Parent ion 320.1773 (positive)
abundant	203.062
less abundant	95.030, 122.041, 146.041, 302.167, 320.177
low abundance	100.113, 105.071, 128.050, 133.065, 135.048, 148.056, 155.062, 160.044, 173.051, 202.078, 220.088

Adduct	[M+H]+
Neutral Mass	319.1696
Formula	C17H22FN3O2
Fragments	302.167 C17H21FN3O+, 220.088 C11H11FN3O+, 203.062 C11H8FN2O+, 202.078 C11H9FN3+, 160.044 C9H5FN2+, 146.041 C9H5FN+, 100.113 C6H14N+, 95.030 C6H4F+
Smiles	Cc1cn(-c2ccc(F)cc2)nc1C(=O)NC(CO)C(C)(C)C
Instrument	Bruker timsTOF Pro 2
Collision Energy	20/40/60 eV combined
Ccs	179.0
